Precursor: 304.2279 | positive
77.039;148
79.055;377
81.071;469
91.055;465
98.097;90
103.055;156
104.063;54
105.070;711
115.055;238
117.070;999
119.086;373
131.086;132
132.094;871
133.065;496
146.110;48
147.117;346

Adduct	[M+H]+
Neutral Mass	303.2198
Formula	C19H29NO2
Fragments	133.065 C9H9O+, 132.094 C10H12+, 119.086 C9H11+, 117.070 C9H9+, 105.070 C8H9+, 91.055 C7H7+, 81.071 C6H9+, 79.055 C6H7+
Smiles	CC(C)(C)c1ccc(CCC(=O)NC2CCCC2CO)cc1
Instrument	Bruker timsTOF Pro 2
Collision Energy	60 eV
Ccs	174.3
